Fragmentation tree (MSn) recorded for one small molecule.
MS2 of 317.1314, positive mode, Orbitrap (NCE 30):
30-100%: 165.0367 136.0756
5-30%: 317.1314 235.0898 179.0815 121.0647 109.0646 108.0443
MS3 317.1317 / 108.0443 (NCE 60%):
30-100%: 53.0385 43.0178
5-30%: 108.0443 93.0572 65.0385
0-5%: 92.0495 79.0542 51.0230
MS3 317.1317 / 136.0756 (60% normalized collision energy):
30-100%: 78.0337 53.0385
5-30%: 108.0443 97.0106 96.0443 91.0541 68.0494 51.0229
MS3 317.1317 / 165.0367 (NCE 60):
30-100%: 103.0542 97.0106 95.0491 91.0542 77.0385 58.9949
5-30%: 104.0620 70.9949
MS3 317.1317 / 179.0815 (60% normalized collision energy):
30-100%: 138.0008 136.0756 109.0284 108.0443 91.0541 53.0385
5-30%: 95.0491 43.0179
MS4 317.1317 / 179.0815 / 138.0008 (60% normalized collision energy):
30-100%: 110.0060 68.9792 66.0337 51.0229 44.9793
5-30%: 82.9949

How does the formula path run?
C17H21N2O2S+, minus C11H15NOS gives C6H6NO+
C17H21N2O2S+, minus C9H11NOS gives C8H10NO+
C17H21N2O2S+, minus C8H12N2O gives C9H9OS+
C17H21N2O2S+, minus C8H10S gives C9H11N2O2+
Q: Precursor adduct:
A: [M+H]+
Q: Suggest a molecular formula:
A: C17H20N2O2S
Q: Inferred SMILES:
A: N(N=C(CC)c1ccc(C)o1)C(=O)c1csc2c1CCCC2
